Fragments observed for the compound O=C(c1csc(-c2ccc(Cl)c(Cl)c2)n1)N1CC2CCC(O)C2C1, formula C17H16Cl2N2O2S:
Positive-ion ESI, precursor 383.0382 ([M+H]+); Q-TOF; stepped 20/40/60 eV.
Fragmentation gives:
BIG PEAKS: 255.939 [C10H4Cl2NOS+] / 383.039 [C17H17Cl2N2O2S+]. MID-SIZE PEAKS: 183.972 / 192.976 [C9H4ClNS+] / 227.945 [C9H4Cl2NS+] / 273.950 / 365.029 [C17H15Cl2N2OS+]. SMALL PEAKS: 110.097 [C7H12N+].
Ion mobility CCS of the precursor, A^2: 189.4
